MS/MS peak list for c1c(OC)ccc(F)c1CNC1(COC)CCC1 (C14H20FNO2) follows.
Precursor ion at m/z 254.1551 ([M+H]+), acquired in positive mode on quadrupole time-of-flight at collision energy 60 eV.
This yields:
65.038  7 [C5H5+] | 67.054  10 [C5H7+] | 70.021  2 | 75.022  4 [C6H3+] | 83.029  89 [C5H4F+] | 89.039  8 [C7H5+] | 91.055  15 [C7H7+] | 95.029  9 [C6H4F+] | 96.037  97 [C6H5F+] | 109.045  100 [C7H6F+] | 124.032  12 [C7H5FO+] | 139.055  29 [C8H8FO+]
CCS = 157.3
